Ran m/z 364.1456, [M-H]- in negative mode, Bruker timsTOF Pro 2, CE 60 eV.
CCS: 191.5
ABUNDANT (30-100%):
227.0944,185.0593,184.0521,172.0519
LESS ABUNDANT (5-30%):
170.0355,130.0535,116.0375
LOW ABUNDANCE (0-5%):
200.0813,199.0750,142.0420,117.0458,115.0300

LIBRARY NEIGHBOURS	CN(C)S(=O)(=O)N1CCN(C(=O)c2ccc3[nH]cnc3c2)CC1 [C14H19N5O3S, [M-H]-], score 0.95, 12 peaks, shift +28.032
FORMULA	C16H23N5O3S
SMILES	CCN(CC)S(=O)(=O)N1CCN(C(=O)c2ccc3[nH]cnc3c2)CC1
